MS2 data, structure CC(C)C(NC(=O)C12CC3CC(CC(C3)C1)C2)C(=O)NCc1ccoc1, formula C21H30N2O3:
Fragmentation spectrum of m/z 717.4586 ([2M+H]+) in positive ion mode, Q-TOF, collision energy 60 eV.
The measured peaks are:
135.118 ... 0.637 = C10H15+
163.112 ... 0.145 = C11H15O+
234.186 ... 1.000 = C15H24NO+
262.180 ... 0.838 = C16H24NO2+
